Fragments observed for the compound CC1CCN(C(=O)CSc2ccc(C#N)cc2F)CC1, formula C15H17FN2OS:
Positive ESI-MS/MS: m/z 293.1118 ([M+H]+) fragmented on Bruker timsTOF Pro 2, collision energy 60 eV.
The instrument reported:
70.0653/0.065,82.0644/0.039,84.0808/1.000,98.0965/0.162,100.1123/0.310,122.0404/0.060,126.0917/0.113,166.0132/0.037
